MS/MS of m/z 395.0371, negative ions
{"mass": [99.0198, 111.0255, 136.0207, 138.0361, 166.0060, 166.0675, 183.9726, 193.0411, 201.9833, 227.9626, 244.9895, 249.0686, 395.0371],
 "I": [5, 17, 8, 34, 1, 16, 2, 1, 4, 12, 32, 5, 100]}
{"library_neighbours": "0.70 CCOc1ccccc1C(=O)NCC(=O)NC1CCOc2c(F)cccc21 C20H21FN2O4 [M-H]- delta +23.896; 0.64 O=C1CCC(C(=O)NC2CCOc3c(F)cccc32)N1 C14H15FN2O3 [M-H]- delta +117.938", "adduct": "[M-H]-", "formula": "C18H15Cl2FN2O3", "smiles": "O=C(CNC(=O)c1ccc(Cl)c(Cl)c1)NC1CCOc2c(F)cccc21", "instrument": "Bruker timsTOF Pro 2", "collision_energy": "20/40/60 eV combined", "ccs": "196.6"}
